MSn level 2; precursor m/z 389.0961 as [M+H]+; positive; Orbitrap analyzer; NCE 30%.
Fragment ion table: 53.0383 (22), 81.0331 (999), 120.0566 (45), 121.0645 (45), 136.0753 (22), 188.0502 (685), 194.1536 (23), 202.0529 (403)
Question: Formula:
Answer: C19H17FN2O4S
Question: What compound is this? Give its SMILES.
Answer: O=C(c1cc(-c2ccc(F)cc2)c[nH]1)N1CC(S(=O)(=O)Cc2ccco2)C1
